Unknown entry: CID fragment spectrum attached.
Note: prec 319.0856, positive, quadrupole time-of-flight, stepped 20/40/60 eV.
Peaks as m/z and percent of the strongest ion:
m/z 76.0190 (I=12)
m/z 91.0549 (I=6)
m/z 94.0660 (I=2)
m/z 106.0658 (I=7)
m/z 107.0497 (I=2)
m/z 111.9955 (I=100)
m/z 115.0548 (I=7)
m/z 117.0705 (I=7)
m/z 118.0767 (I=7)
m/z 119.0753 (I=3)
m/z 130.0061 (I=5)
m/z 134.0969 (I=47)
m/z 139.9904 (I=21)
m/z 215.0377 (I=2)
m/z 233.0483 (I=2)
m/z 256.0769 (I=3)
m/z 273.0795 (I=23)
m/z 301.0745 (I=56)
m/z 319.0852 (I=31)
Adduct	[M+H]+
Formula	C16H15ClN2O3
Groups	carboxylic acid, amide, benzene ring, pyridine, aryl chloride
Smiles	CC(C)(C(=O)O)c1ccc(NC(=O)c2ccc(Cl)cn2)cc1
